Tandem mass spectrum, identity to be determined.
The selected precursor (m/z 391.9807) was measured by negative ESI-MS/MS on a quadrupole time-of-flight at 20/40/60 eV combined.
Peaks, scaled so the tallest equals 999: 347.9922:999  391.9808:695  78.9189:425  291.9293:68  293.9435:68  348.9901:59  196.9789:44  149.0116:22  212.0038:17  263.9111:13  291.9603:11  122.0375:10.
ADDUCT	[M-H]-
NEUTRAL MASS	392.9882
PRECURSOR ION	C13H15BrNO6S-
FRAGMENTS	347.9922 C12H15BrNO4S-; 293.9435 C8H9BrNO4S-; 291.9293 C8H7BrNO4S-; 78.9189 Br-
NEUTRAL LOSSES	CO2 (carbon dioxide) to 347.9922
DIAGNOSTIC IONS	78.9189 = bromide
FORMULA	C13H16BrNO6S
RDBE	6
GROUPS	carboxylic acid, methoxy, sulfonamide, benzene ring, pyrrolidine, aryl bromide
SMILES	COc1cc(Br)c(S(=O)(=O)N2CCC(C(=O)O)C2)cc1OC
NAME	1-(2-bromo-4,5-dimethoxybenzenesulfonyl)pyrrolidine-3-carboxylic acid
